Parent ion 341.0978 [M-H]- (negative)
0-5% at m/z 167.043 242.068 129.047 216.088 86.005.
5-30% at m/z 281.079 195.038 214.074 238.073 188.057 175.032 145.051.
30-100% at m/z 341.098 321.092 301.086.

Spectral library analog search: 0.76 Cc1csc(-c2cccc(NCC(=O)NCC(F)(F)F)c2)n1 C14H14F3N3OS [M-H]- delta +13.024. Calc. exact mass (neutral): 342.1052. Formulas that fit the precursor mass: C13H13F3N6O2 (-0.4 ppm), C15H16F6O2 (-1.1 ppm), C10H20ClFN6O2S (+2.9 ppm), C13H19ClN6OS (+6.2 ppm), C15H20ClFN4S (-8.9 ppm); 86 CHNOPSFCl formulas within 10 ppm. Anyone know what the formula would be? C13H13F3N6O2. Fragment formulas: 321.092 C13H11F2N6O2-, 301.086 C13H10FN6O2-, 281.079 C13H9N6O2-. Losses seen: FH (hydrogen fluoride) to 321.092. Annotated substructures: amide; pyridine; trifluoromethyl. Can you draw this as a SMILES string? CC(NC(=O)c1ccnc(-n2cncn2)c1)C(=O)NCC(F)(F)F. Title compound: 2-{[2-(1H-1,2,4-triazol-1-yl)pyridin-4-yl]formamido}-N-(2,2,2-trifluoroethyl)propanamide. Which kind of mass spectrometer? Bruker timsTOF Pro 2. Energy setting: 20 eV. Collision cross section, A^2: 176.2.
